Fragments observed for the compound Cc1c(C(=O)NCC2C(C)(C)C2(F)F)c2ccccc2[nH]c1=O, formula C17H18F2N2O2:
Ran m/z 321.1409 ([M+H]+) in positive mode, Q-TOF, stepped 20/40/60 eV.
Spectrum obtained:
103.0549:11 115.0548:10 130.0659:65 140.0502:5 142.0659:15 158.0609:25 160.0762:6 185.0718:5 186.0555:28 203.0820:25 271.1454:32 301.1356:17 321.1418:100
